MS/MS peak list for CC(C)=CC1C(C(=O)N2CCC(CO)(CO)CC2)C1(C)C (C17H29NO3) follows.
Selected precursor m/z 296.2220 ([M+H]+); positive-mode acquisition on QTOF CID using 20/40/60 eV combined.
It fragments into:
296.2228=100 = C17H30NO3+
240.1598=11 = C13H22NO3+
228.1598=35 = C12H22NO3+
172.0975=81 = C8H14NO3+
151.1119=12 = C10H15O+
146.1180=47 = C7H16NO2+
128.1075=14 = C7H14NO+
126.0916=11 = C7H12NO+
123.1171=18 = C9H15+
111.0804=9 = C7H11O+
93.0700=9 = C7H9+
83.0491=14 = C5H7O+
82.0662=13 = C5H8N+
81.0698=22 = C6H9+
79.0542=11 = C6H7+
Collision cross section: 176.2
